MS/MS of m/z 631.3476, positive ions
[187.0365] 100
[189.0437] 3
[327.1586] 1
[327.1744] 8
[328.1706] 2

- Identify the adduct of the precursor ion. [2M+Na]+
- Monoisotopic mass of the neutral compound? 304.1787
- Formula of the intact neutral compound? C17H24N2O3
- Double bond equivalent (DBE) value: 7
- Structure, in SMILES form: COc1cc(C)cc(C(=O)N2CCN(CC3CC3)CC2)c1O
- Which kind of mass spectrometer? Bruker timsTOF Pro 2
- CE: 60 eV
- Collision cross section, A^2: 270.4
